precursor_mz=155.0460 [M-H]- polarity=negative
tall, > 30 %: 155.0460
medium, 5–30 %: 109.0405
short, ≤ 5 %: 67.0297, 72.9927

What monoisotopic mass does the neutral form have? 156.0535
Formula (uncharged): C6H8N2O3
In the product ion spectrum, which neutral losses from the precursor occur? CH2O2 (formic acid (or H2O + CO)) to 109.0405
What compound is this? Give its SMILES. Cn1cncc1C(O)C(=O)O
Instrument: Orbitrap ID-X
Which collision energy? 20% (normalized)
